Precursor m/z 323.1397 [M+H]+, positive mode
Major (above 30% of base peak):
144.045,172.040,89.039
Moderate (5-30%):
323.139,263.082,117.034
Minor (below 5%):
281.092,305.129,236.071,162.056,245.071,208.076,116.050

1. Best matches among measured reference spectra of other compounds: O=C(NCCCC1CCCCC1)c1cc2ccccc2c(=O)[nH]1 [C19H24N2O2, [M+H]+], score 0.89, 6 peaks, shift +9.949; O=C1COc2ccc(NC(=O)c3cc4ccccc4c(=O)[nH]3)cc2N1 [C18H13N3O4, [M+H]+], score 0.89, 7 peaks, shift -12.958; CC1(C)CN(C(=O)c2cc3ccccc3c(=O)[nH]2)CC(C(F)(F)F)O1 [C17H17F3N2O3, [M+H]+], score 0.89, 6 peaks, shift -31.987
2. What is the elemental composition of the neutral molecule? C19H18N2O3
3. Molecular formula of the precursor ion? C19H19N2O3+
4. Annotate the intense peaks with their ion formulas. 172.040 C10H6NO2+, 144.045 C9H6NO+, 89.039 C7H5+
5. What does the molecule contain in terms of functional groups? amide, benzene ring, pyridine
6. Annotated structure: C(CC)Oc1ccccc1NC(=O)c1cc2ccccc2c(=O)[nH]1
7. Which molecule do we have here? 1-oxo-N-(2-propoxyphenyl)-1,2-dihydroisoquinoline-3-carboxamide
8. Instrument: Bruker timsTOF Pro 2
9. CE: 20/40/60 eV combined
10. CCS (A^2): 176.8
